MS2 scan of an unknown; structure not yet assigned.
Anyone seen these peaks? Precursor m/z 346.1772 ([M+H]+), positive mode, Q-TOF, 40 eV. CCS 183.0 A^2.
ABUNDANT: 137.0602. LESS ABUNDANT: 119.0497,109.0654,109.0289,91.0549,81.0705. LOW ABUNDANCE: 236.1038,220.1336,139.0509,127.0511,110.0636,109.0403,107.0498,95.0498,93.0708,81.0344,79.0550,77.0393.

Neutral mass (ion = [M+H]+): 346.1772 - 1.0073 = 345.1699 Da.
Q: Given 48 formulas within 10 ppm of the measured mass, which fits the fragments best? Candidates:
C11H23N9O2S +1.1 ppm, 100%
C18H23N3O4 +3.1 ppm, 99%
C13H21F2N7O2 -7.4 ppm, 100%
Tied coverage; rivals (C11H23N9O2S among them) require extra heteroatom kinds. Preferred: C18H23N3O4, +3.1 ppm, RDBE 9.
Subformula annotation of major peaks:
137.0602 C8H9O2+, loss of C10H15N3O2
119.0497 C8H7O+, loss of C10H17N3O3
109.0654 C7H9O+, loss of C11H15N3O3
91.0549 C7H7+, loss of C11H17N3O4
81.0705 C6H9+, loss of C12H15N3O4
Interpreted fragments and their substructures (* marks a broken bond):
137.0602 *C(=O)c1occc1C(C)C
109.0654 *c1occc1C(C)C
Formula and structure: C18H23N3O4; Cc1c(C(=O)O)cnn1C1CCN(C(=O)c2occc2C(C)C)CC1
